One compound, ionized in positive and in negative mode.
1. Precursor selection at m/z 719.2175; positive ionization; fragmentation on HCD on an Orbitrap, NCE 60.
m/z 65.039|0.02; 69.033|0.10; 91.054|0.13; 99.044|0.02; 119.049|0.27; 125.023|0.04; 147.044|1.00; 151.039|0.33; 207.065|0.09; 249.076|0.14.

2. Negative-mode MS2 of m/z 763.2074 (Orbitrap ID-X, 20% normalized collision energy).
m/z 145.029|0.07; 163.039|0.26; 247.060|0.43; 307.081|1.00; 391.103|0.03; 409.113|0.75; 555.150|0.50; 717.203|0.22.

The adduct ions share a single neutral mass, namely 718.2102 from 719.2175 as [M+H]+, 718.2092 from 763.2074 as [M+HCOO]-.
- What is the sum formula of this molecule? C34H38O17
- Which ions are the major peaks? from the [M+HCOO]- precursor, 555.150 C28H27O12-, 409.113 C19H21O10-, 307.081 C15H15O7-, 247.060 C13H11O5-, 163.039 C9H7O3-
- What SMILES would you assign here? COc1cc(-c2c(C)cc(OC3OC(CO)C(O)C(O)C3O)cc2OC2OC(CO)C(O)C(O)C2OC(=O)C=Cc2ccc(O)cc2)oc(=O)c1
- Proper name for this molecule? Aloenin B
